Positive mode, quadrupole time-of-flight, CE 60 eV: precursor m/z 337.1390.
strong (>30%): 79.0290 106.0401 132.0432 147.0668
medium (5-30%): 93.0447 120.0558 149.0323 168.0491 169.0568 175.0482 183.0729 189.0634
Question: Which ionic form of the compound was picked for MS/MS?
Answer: [M+H]+
Question: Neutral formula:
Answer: C15H15F3N6
Question: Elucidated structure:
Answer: N#Cc1nccnc1N(C)CC1CCc2nc(C(F)(F)F)cn2C1
